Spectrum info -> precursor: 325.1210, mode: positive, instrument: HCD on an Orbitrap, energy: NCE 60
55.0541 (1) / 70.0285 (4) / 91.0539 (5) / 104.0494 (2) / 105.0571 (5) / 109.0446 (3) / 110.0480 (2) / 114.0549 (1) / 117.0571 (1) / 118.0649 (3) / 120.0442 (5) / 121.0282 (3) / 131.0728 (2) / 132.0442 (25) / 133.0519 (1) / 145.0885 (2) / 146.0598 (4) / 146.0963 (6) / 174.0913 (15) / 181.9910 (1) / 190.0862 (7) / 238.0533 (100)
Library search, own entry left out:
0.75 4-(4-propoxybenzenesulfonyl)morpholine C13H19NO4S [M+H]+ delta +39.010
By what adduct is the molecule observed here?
[M+H]+
Based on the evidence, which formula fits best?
C15H20N2O4S
Identify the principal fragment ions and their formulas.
238.0533 C11H12NO3S+; 190.0862 C11H12NO2+; 174.0913 C11H12NO+; 146.0963 C10H12N+; 132.0442 C8H6NO+; 120.0442 C7H6NO+; 105.0571 C7H7N+; 70.0285 C3H4NO+
functional_groups:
amide, aniline nitrogen, sulfonamide, benzene ring, morpholine
Assigned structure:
O1CCN(C(=O)c2ccc(N3CCCCS3(=O)=O)cc2)CC1
